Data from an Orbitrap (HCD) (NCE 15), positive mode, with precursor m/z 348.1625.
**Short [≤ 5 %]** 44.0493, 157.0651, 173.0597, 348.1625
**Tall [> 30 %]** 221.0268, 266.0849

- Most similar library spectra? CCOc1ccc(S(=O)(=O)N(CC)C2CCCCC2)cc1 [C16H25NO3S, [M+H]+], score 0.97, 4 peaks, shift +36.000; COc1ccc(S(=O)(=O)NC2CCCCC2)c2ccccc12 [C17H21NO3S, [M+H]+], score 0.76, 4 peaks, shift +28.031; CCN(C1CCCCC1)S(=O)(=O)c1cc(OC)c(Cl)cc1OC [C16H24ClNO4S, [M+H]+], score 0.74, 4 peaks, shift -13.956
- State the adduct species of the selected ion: [M+H]+
- Anyone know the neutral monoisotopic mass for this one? 347.1555
- Possible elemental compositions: C19H25NO3S (-0.8 ppm), C17H19F2N5O (-1.6 ppm), C12H19F6N5 (+2.2 ppm), C12H28ClFN3O3P (+3.3 ppm), C12H22FN7O2S (+3.6 ppm); 25 CHNOPSFCl formulas within 5 ppm
- Neutral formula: C19H25NO3S
- What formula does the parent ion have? C19H26NO3S+
- Structure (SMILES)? CCN(C1CCCCC1)S(=O)(=O)c1ccc(OC)c2ccccc12
